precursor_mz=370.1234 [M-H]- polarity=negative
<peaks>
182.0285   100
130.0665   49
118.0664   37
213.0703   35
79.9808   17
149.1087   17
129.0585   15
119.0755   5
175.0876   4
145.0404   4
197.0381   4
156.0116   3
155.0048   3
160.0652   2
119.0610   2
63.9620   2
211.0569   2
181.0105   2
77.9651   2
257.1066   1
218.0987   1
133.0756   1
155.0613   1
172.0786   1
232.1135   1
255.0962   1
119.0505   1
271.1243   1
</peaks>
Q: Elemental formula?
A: C19H21N3O3S
Q: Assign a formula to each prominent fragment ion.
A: 182.0285 C8H8NO2S-; 130.0665 C9H8N-; 118.0664 C8H8N-
Q: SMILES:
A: Cc1ccc2cc(C(=O)N(C)C(C)c3cccc(S(N)(=O)=O)c3)[nH]c2c1
Q: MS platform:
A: Bruker timsTOF Pro 2
Q: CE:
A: 60 eV
Q: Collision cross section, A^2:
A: 199.1
